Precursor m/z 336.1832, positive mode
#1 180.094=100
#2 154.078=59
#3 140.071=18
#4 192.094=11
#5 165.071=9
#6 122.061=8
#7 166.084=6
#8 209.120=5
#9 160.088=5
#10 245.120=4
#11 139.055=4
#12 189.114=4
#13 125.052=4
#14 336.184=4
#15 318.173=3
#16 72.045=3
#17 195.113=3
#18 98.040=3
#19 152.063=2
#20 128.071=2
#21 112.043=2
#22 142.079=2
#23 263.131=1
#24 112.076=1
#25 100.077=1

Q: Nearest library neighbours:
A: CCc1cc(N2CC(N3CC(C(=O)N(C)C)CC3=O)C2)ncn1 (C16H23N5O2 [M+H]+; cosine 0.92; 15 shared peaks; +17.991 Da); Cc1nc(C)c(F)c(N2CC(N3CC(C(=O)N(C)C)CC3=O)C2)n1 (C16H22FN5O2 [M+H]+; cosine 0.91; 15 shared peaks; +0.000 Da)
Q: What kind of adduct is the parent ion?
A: [M+H]+
Q: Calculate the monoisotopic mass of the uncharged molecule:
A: 335.1758
Q: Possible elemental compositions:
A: C16H22FN5O2 (+0.5 ppm), C16H30FNOS2 (+1.9 ppm), C18H25NO5 (+7.9 ppm); 25 CHNOPSFCl formulas within 10 ppm
Q: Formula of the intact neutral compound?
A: C16H22FN5O2
Q: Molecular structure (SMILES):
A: CCc1ncnc(N2CC(N3CC(C(=O)N(C)C)CC3=O)C2)c1F
Q: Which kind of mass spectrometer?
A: Bruker timsTOF Pro 2
Q: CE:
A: 40 eV
Q: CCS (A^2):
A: 181.3
